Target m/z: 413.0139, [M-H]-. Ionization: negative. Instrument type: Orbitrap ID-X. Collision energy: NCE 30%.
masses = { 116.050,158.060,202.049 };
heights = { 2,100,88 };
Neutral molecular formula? C19H15BrN2O4. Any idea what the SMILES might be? CC(=O)c1cc(C(=O)OCC(=O)Nc2cccc(Br)c2)c2ccccn12.
